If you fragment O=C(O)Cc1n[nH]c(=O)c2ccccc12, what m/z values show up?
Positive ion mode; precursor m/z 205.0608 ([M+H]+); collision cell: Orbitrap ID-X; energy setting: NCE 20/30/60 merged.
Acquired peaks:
	205.061 : 63 <C10H9N2O3+>
	187.050 : 10 <C10H7N2O2+>
	161.071 : 27 <C9H9N2O+>
	159.055 : 100 <C9H7N2O+>
	144.044 : 13 <C9H6NO+>
	116.049 : 15
	103.054 : 70
	95.049 : 30
